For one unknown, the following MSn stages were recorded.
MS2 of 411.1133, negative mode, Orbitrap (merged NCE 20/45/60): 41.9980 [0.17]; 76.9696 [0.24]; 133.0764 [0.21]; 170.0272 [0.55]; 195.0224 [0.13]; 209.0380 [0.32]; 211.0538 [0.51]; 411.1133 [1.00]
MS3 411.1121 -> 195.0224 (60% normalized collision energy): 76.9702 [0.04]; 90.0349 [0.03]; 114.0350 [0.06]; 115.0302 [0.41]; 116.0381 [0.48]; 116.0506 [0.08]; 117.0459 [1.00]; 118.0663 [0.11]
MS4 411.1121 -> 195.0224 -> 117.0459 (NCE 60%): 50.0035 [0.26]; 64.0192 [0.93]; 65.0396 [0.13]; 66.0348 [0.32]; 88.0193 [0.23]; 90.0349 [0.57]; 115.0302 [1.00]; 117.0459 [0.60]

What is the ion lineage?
C20H19N4O4S- -(C12H12N2O2)-> C8H7N2O2S-
Question: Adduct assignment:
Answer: [M-H]-
Question: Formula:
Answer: C20H20N4O4S
Question: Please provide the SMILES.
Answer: c1cc(NS(C)(=O)=O)ccc1C(C)=NNC(=O)c1c(-c2ccccc2)noc1C
